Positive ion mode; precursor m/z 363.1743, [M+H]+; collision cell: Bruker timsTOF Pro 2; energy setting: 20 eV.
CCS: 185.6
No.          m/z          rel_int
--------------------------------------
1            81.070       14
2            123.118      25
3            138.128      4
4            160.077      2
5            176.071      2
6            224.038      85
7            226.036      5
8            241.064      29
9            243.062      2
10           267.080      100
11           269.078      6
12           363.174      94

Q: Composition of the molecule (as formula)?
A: C19H26N2O3S
Q: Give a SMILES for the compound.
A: C1CCCC2C1CC(C)N2S(=O)(=O)c1ccc(N2CCCC2=O)cc1
